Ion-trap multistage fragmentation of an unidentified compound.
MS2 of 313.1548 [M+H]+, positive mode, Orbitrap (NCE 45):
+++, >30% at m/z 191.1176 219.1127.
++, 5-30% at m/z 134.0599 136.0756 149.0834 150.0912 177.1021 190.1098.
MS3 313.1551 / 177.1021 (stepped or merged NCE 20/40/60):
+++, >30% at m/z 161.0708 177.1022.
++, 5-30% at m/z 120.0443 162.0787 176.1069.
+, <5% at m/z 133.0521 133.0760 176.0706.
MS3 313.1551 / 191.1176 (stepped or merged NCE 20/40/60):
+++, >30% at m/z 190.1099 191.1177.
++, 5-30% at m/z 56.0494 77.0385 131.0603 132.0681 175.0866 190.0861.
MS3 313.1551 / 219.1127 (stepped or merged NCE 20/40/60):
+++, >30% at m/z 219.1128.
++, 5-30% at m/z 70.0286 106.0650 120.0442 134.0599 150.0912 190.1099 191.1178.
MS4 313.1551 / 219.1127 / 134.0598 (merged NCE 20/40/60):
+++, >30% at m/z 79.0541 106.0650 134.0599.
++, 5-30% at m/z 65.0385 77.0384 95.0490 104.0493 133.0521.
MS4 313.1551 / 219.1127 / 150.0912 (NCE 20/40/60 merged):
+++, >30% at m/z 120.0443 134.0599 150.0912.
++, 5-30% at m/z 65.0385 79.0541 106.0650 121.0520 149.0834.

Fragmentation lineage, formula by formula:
C18H21N2O3+, minus C8H8O2 gives C10H13N2O+
C18H21N2O3+, minus C7H6O2 gives C11H15N2O+
C18H21N2O3+, minus C6H6O gives C12H15N2O2+, minus C4H7NO gives C8H8NO+
C18H21N2O3+, minus C6H6O gives C12H15N2O2+, minus C3H3NO gives C9H12NO+
Deduce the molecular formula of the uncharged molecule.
C18H20N2O3
Q: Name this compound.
phenyl 4-(2-methoxyphenyl)piperazine-1-carboxylate
Give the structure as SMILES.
COc1ccccc1N1CCN(C(=O)Oc2ccccc2)CC1
